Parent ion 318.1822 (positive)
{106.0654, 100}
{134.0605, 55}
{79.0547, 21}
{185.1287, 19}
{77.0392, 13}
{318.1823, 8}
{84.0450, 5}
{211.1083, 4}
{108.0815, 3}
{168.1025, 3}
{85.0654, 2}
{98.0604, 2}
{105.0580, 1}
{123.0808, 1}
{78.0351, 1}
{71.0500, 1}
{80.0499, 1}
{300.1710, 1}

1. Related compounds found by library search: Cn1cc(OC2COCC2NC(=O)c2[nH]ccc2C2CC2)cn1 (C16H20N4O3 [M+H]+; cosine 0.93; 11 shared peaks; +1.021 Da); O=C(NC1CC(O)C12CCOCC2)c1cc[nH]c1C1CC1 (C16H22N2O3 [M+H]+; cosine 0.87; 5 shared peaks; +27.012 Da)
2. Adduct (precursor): [M+H]+
3. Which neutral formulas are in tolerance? C14H24FN3O4 (-0.5 ppm), C17H23N3O3 (+3.1 ppm), C14H24F5NO (-9.1 ppm); 23 CHNOPSFCl formulas within 10 ppm
4. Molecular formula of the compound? C17H23N3O3
5. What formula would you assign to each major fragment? 134.0605 C8H8NO+; 106.0654 C7H8N+; 79.0547 C6H7+
6. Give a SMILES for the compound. O=C1CCC(NC(=O)c2[nH]ccc2C2CC2)C(C2CCCO2)N1
7. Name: 3-cyclopropyl-N-[(2S,3S)-6-oxo-2-(oxolan-2-yl)piperidin-3-yl]-1H-pyrrole-2-carboxamide
8. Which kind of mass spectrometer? Bruker timsTOF Pro 2
9. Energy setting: stepped 20/40/60 eV
10. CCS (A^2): 177.2
